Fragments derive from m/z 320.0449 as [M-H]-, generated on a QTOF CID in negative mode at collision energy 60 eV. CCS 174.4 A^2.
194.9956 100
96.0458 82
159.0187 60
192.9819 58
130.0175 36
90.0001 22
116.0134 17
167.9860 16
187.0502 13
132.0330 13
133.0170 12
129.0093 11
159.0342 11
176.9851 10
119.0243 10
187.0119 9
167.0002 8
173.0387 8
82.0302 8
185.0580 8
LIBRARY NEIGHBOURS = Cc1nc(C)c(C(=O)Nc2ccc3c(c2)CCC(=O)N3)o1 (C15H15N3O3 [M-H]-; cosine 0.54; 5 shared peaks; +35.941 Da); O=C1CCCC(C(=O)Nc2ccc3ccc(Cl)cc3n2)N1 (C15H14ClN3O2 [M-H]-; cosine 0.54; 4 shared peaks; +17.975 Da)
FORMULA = C14H12ClN3O4
SMILES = Cc1nc(C)c(C(=O)Nc2cc3c(cc2Cl)NC(=O)CO3)o1
